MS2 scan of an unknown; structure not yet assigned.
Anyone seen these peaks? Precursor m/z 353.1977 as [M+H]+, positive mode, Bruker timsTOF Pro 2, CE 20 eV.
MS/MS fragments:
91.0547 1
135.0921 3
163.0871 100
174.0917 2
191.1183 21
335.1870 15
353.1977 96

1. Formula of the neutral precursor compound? C20H24N4O2
2. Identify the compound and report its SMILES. O=C(Cc1n[nH]c2c1CCCC2)NC1CCN(Cc2ccccc2)C1=O
